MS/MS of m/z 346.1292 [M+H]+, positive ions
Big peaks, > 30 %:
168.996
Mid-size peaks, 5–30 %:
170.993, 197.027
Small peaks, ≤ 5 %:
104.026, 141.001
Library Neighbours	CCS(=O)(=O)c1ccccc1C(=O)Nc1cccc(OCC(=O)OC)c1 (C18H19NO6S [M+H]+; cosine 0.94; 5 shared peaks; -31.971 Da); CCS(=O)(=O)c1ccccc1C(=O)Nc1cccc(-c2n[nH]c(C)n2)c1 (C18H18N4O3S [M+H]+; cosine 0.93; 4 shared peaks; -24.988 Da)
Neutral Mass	345.1210
Formula	C16H21F2NO3S
Smiles	CCS(=O)(=O)c1ccccc1C(=O)N(C)C1CCC(F)(F)CC1
Name	N-(4,4-difluorocyclohexyl)-2-(ethanesulfonyl)-N-methylbenzamide
Instrument	Bruker timsTOF Pro 2
Collision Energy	40 eV
Ccs	173.2
